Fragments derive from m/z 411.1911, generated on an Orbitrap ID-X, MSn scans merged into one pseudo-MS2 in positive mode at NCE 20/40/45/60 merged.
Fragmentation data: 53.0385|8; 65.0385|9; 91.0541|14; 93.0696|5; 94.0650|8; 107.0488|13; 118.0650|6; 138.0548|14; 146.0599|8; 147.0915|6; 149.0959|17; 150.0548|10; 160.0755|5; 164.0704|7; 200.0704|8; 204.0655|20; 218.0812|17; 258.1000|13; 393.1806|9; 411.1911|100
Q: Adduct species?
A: [M+H]+
Q: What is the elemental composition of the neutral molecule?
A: C23H26N2O5
Q: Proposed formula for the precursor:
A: C23H27N2O5+
Q: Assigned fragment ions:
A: 258.1000 C14H14N2O3+; 218.0812 C12H12NO3+; 204.0655 C11H10NO3+; 150.0548 C8H8NO2+; 149.0959 C10H13O+; 138.0548 C7H8NO2+; 107.0488 C7H7O+; 91.0541 C7H7+
Q: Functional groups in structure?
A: amide; lactam; benzene ring
Q: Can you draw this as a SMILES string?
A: CC(C)c1ccc(OCC(=O)NCC2CC(=O)N(c3ccc4c(c3)OCO4)C2)cc1
